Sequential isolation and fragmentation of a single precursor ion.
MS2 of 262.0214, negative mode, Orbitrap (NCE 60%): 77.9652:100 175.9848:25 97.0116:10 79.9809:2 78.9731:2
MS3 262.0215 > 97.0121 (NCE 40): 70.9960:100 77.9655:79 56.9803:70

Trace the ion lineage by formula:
C9H12NO4S2- -(C4H7NO4S)-> C5H5S-
Q: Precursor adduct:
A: [M-H]-
Q: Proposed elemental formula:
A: C9H13NO4S2
Q: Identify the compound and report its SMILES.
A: Cc1ccsc1S(=O)(=O)NC(C)CC(=O)O
